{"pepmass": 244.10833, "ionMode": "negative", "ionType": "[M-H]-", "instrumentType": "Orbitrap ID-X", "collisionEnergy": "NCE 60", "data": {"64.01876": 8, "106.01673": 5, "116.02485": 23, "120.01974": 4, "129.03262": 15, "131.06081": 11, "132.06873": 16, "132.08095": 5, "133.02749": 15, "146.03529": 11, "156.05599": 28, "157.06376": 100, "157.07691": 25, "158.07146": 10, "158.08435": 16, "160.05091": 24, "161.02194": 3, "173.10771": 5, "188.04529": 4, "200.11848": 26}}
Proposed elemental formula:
C13H15N3O2
Proposed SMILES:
CC(C)n1ncc2c(C(=O)O)cc(C3CC3)nc21
